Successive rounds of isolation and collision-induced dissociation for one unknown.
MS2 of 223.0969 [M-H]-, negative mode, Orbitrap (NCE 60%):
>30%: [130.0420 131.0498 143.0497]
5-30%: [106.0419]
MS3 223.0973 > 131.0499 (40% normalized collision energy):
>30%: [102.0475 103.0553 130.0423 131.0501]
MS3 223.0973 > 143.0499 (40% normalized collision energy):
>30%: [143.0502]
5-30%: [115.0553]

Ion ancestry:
C12H15O4- -(C3H8O3)-> C9H7O-
C12H15O4- -(C2H8O3)-> C10H7O-
Question: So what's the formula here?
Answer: C12H16O4
Question: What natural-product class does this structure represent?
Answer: Polyketides > Aromatic polyketides
Question: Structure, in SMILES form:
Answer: CC(O)C(O)C=Cc1cccc(O)c1CO
Question: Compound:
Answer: Sordariol
Question: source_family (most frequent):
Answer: Sordariaceae
